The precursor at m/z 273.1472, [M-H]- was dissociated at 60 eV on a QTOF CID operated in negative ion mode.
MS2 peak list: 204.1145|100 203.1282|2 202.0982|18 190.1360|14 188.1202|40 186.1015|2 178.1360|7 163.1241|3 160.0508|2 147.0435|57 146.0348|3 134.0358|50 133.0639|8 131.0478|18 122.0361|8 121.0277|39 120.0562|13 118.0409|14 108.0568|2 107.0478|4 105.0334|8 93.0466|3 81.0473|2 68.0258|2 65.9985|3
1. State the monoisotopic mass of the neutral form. 274.1542
2. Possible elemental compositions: C13H18N6O (+1.0 ppm), C10H19FN6O2 (-3.2 ppm), C18H20F2 (+4.3 ppm), C15H24F2S (-8.0 ppm), C15H27ClS (+8.3 ppm); 14 CHNOPSFCl formulas within 10 ppm
3. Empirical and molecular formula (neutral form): C13H18N6O
4. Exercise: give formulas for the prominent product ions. 204.1145 C11H14N3O-, 147.0435 C5H3N6-, 134.0358 C6H4N3O-
5. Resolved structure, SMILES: O=C(Nc1cc(C2CCCCCC2)[nH]n1)c1c[nH]nn1
6. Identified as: N-(5-cycloheptyl-1H-pyrazol-3-yl)-1H-1,2,3-triazole-4-carboxamide
